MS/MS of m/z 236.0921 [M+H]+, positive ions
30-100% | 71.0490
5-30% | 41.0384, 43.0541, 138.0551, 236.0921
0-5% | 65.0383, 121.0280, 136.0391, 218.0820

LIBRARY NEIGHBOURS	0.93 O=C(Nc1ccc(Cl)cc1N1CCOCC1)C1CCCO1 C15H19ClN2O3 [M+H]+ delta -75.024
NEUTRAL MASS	235.0845
FORMULA	C12H13NO4
FRAGMENTS	138.0551 C7H8NO2+; 71.0490 C4H7O+; 43.0541 C3H7+; 41.0384 C3H5+
SMILES	O=C(Nc1cccc(C(=O)O)c1)C1CCCO1
INSTRUMENT	Orbitrap ID-X
COLLISION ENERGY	NCE 15/20/60 merged
